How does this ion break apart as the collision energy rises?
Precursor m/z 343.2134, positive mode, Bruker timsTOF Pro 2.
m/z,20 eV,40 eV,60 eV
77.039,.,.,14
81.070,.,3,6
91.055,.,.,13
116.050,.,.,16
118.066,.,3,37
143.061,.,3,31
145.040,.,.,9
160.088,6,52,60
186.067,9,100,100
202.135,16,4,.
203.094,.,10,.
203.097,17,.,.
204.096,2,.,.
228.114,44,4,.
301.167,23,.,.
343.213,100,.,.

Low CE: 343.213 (C19H27N4O2+) most intense. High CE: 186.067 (C10H8N3O+) most intense.
Adduct	[M+H]+
Fragments	301.167 C16H21N4O2+; 228.114 C13H14N3O+; 202.135 C12H16N3+; 186.067 C10H8N3O+; 160.088 C9H10N3+; 143.061 C9H7N2+; 77.039 C6H5+
Formula	C19H26N4O2
Smiles	c1(-c2ccccc2)cc(NC(=O)NC2CCC(O)CC2)n(C(C)C)n1
